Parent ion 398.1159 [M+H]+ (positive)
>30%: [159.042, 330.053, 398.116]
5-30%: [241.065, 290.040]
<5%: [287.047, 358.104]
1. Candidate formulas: C10H24ClN3O11 (-3.3 ppm), C18H18F3N3O2S (+3.6 ppm), C20H25ClFNS2 (-3.7 ppm); 84 CHNOPSFCl formulas within 5 ppm
2. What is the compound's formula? C18H18F3N3O2S
3. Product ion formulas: 330.053 C13H11F3N3O2S+; 290.040 C13H9FN3O2S+; 287.047 C12H10F3N2OS+; 159.042 C8H6F3+
4. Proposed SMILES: O=C(NCc1cccc(C(F)(F)F)c1)c1csc(C(=O)NC2CCCC2)n1
5. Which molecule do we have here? N2-CYCLOPENTYL-N4-{[3-(TRIFLUOROMETHYL)PHENYL]METHYL}-1,3-THIAZOLE-2,4-DICARBOXAMIDE
6. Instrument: Orbitrap ID-X
7. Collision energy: 20% (normalized)
